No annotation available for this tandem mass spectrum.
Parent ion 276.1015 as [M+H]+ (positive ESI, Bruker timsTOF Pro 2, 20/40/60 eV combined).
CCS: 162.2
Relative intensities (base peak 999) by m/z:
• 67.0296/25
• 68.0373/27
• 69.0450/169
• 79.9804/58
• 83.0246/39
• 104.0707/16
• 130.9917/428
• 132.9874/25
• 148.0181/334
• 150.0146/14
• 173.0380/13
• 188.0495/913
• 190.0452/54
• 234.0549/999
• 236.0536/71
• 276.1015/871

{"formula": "C10H17N3O4S", "smiles": "CC(C)n1cc(S(=O)(=O)NC(C)(C)C(=O)O)cn1", "name": "2-methyl-2-[1-(propan-2-yl)-1H-pyrazole-4-sulfonamido]propanoic acid"}
